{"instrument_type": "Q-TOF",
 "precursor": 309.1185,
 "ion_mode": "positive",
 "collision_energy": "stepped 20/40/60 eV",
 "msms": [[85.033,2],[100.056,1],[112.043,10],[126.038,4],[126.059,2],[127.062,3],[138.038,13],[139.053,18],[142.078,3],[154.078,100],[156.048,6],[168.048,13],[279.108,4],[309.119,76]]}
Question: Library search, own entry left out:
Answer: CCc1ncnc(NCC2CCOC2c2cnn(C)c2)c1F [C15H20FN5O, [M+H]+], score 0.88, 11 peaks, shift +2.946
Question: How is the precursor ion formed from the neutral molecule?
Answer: [M+H]+
Question: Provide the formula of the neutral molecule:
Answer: C14H17FN4OS
Question: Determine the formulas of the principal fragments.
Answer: 168.048 C8H10NOS+, 156.048 C7H10NOS+, 154.078 C7H9FN3+, 138.038 C7H8NS+, 112.043 C5H5FN2+
Question: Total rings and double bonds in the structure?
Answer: 8
Question: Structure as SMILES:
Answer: CCc1ncnc(NCCc2nc3c(s2)COCC3)c1F
